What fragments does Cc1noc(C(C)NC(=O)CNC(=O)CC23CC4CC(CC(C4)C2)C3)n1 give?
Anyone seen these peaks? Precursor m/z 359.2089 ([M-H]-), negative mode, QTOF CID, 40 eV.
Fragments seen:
124.0517/100 C5H6N3O-
300.1722/93
232.1345/84 C14H18NO2-
249.1610/66 C14H21N2O2-
85.0415/57 C3H5N2O-
99.0571/55 C4H7N2O-
142.0629/30 C5H8N3O2-
275.1769/23 C16H23N2O2-
112.0273/21 C4H4N2O2-
183.0892/12 C7H11N4O2-
73.0408/12 C2H5N2O-
318.1804/8 C17H24N3O3-
